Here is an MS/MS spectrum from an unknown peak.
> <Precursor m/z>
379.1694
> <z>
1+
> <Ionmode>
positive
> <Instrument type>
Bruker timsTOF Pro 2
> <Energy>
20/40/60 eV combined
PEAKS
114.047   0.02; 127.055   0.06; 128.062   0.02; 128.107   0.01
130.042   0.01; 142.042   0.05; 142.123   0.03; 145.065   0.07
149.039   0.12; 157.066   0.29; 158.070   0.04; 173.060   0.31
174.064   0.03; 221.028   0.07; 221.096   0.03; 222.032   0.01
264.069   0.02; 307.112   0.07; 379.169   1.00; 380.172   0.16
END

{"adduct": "[M+H]+", "neutral_mass": "378.1613", "fragments": "307.112 C15H19N2O3S+; 221.028 C11H9O3S+; 157.066 C11H9O+; 145.065 C10H9O+; 127.055 C10H7+", "formula": "C19H26N2O4S", "smiles": "c1(OC)ccc(S(=O)(=O)NCCN2CCOCC2(C)C)c2ccccc12", "name": "N-[2-(3,3-dimethylmorpholin-4-yl)ethyl]-4-methoxynaphthalene-1-sulfonamide"}
